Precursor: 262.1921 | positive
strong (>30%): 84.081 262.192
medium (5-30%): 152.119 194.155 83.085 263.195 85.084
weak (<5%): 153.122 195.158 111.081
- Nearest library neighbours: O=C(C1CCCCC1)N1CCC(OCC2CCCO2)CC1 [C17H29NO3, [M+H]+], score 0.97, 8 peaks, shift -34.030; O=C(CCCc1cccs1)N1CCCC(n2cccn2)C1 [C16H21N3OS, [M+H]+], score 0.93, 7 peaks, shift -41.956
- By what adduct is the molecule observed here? [M+H]+
- Formula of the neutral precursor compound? C15H23N3O
- Any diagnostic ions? 84.081 = tetrahydropyridinium (piperidine type)
- What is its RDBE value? 6
- Any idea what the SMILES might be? O=C(CC1CCCC1)N1CCCC(n2cccn2)C1
- What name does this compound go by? 2-cyclopentyl-1-[3-(1H-pyrazol-1-yl)piperidin-1-yl]ethan-1-one
- Which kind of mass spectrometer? Bruker timsTOF Pro 2
- CE: stepped 20/40/60 eV
- CCS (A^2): 159.7
